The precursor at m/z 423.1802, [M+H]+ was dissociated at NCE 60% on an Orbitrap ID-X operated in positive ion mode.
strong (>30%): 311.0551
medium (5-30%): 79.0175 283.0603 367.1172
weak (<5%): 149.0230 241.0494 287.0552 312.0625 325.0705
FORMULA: C25H26O6
NAME: Epimedokoreanin B
SMILES: C(C)(C)=CCc1c(O)cc(O)c2c(=O)cc(-c3cc(O)c(O)c(CC=C(C)C)c3)oc12
